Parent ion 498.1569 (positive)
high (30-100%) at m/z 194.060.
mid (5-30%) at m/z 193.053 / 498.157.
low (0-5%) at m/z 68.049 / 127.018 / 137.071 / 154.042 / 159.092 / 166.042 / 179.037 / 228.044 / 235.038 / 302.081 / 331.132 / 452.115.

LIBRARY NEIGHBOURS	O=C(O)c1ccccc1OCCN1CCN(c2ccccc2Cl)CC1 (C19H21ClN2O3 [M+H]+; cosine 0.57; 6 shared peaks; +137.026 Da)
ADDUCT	[M+H]+
FORMULA	C21H28ClN5O5S
PRECURSOR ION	C21H29ClN5O5S+
NAME	ETHYL 2-[(3-{[4-(2-CHLOROPHENYL)PIPERAZIN-1-YL]SULFONYL}-1-PROPYL-1H-PYRAZOL-4-YL)FORMAMIDO]ACETATE
SMILES	CCCn1cc(C(=O)NCC(=O)OCC)c(S(=O)(=O)N2CCN(c3ccccc3Cl)CC2)n1
INSTRUMENT	Orbitrap ID-X
COLLISION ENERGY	stepped or merged NCE 20/30/60
